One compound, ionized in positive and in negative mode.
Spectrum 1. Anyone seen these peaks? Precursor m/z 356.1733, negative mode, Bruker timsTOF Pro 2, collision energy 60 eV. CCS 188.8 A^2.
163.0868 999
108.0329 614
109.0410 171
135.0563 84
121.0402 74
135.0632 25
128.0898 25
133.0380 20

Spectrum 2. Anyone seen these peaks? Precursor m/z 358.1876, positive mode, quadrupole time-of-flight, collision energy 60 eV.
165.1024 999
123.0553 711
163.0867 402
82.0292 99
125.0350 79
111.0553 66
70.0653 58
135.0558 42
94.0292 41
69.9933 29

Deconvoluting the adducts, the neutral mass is 357.1806 from 356.1733 as [M-H]-; 357.1803 from 358.1876 as [M+H]+.
Molecular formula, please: C18H23N5O3. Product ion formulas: from the [M+H]+ precursor, 165.1024 C9H13N2O+, 163.0867 C9H11N2O+, 125.0350 C5H5N2O2+, 123.0553 C6H7N2O+, 82.0292 C4H4NO+. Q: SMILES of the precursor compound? Cc1cc(NC(=O)N2CCC(Oc3cccnc3N3CCCC3)C2)no1. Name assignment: N-(5-methyl-1,2-oxazol-3-yl)-3-{[2-(pyrrolidin-1-yl)pyridin-3-yl]oxy}pyrrolidine-1-carboxamide.
